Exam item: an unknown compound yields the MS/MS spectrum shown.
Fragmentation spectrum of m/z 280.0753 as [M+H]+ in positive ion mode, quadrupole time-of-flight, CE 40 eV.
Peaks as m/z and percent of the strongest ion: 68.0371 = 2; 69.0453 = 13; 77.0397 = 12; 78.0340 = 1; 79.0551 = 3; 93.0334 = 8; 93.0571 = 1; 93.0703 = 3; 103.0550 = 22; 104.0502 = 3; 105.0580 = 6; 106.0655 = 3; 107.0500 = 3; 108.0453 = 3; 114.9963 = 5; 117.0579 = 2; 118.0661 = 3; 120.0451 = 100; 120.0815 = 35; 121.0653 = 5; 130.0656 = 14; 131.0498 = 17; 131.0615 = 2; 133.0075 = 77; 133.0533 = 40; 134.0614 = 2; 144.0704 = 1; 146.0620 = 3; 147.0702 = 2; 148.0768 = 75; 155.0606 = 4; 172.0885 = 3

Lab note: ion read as [M+H]+, so M = 280.0753 - 1.0073 = 279.0680 Da.
Taking C12H13N3O3S from the 40 candidates at 10 ppm (+0.9 ppm error, RDBE 8).
Peak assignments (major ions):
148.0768 C9H10NO+, loss of C3H4N2O2S
133.0533 C8H7NO+, loss of C4H7N2O2S
133.0075 C3H5N2O2S+, loss of C9H9NO
131.0498 C9H7O+, loss of C3H7N3O2S
120.0815 C8H10N+, loss of C4H4N2O3S
120.0451 C7H6NO+, loss of C5H8N2O2S
103.0550 C8H7+, loss of C4H7N3O3S
Candidate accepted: CC1CN(S(=O)(=O)c2cn[nH]c2)c2ccccc2O1, C12H13N3O3S.
